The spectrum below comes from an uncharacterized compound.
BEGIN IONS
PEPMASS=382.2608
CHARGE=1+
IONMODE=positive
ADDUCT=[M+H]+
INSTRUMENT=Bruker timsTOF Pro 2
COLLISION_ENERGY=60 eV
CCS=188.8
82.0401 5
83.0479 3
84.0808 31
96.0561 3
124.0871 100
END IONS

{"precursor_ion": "C22H32N5O+", "fragments": "124.0871 C6H10N3+, 96.0561 C4H6N3+, 84.0808 C5H10N+, 83.0479 C5H7O+, 82.0401 C3H4N3+", "diagnostic_ions": "84.0808 = tetrahydropyridinium (piperidine type)", "formula": "C22H31N5O", "groups": "urea; benzene ring; piperidine", "smiles": "Cc1ccc(CCNC(=O)N2CCCCC2c2nnc3n2CCCC3)c(C)c1"}
